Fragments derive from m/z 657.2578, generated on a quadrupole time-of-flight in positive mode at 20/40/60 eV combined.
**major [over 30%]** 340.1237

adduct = [2M+Na]+
formula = C17H17F2N3O
fragments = 340.1237 C17H17F2N3NaO+
